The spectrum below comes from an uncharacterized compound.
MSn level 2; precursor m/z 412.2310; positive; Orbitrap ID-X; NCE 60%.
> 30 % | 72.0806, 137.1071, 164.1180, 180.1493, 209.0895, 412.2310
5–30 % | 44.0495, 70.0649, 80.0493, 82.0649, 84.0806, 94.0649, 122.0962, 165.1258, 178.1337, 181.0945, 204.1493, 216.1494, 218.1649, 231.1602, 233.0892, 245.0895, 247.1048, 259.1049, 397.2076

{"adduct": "[M+H]+", "neutral_mass": "411.2246", "formula": "C20H28F3N5O", "smiles": "CC(C)(C)c1ccc(N2CC3CN(C4CCN(CC(F)(F)F)C4=O)CC3C2)nn1"}
